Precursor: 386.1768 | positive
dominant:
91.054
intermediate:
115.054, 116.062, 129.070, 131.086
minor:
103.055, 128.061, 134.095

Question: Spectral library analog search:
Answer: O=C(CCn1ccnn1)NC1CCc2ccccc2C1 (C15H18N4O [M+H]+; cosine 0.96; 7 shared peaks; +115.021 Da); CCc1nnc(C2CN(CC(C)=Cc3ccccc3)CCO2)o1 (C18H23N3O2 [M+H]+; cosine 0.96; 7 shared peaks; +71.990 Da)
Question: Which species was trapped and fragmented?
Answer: [M+Na]+
Question: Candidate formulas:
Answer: C20H29NO3S (+2.1 ppm), C15H30ClN5OS (+4.5 ppm), C17H31Cl2N3O (+8.7 ppm); 41 CHNOPSFCl formulas within 10 ppm
Question: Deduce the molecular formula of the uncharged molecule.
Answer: C20H29NO3S
Question: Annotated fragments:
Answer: 131.086 C10H11+, 129.070 C10H9+, 116.062 C9H8+, 115.054 C9H7+, 91.054 C7H7+
Question: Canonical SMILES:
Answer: N(C(=O)C(C)S(=O)(=O)Cc1ccccc1C1CC1)C1CCCCC1C
Question: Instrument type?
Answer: Bruker timsTOF Pro 2
Question: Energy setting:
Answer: 60 eV
Question: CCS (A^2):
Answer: 197.5
